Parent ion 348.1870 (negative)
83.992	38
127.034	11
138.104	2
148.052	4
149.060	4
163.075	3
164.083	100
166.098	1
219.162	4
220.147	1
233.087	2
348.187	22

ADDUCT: [M-H]-
NEUTRAL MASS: 349.1936
FORMULA: C17H27N5OS
SMILES: CN(Cc1nccs1)C(=O)Nc1cc(C(C)(C)C)nn1C(C)(C)C
INSTRUMENT: Bruker timsTOF Pro 2
COLLISION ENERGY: 40 eV
CCS: 192.4
